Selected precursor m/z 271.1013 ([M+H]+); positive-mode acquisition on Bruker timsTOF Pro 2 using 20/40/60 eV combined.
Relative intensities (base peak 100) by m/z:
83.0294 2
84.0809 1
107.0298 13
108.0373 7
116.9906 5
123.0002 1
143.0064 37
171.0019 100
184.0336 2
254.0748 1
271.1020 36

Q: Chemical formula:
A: C13H16ClFN2O
Q: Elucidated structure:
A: Cc1cc(C(=O)N2CCC(CN)C2)c(Cl)cc1F
